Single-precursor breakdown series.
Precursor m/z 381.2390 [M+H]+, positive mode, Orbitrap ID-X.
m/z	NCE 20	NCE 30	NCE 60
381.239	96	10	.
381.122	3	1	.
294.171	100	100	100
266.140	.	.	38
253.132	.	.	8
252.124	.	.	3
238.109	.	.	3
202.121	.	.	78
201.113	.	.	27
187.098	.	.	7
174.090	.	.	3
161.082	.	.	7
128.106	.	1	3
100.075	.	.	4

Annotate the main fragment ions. 294.171 C17H20N5+, 266.140 C15H16N5+, 202.121 C11H14N4+, 201.113 C11H13N4+. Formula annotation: C21H28N6O. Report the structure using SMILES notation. Cc1c(C)n(Cc2ccncc2)c2ncnc(NCCCN3CCOCC3)c12.
